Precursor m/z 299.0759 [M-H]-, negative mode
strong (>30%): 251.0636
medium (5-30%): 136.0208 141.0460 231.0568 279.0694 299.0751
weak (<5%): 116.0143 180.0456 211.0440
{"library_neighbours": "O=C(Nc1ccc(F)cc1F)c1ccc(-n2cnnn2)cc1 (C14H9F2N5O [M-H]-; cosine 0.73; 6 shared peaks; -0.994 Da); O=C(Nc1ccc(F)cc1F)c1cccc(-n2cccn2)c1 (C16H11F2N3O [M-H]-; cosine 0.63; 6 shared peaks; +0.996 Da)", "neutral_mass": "300.0823", "formula": "C15H10F2N4O", "fragments": "279.0694 C15H8FN4O-; 136.0208 C7H3FNO-", "smiles": "O=C(Nc1ccc(F)cc1F)c1cccc(-n2ccnn2)c1", "instrument": "Bruker timsTOF Pro 2", "collision_energy": "stepped 20/40/60 eV", "ccs": "166.2"}
